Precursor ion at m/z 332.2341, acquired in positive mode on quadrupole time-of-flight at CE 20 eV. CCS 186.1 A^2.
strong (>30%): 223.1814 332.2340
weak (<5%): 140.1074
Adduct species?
[M+H]+
Neutral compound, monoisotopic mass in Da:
331.2260
Proposed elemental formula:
C19H29N3O2
Annotate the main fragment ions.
223.1814 C13H23N2O+
What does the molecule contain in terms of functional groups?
amide, tertiary amine, pyridine, piperidine
Molecular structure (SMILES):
CC(=O)NC1CCC(N2CCC(Oc3cccc(C)n3)CC2)CC1
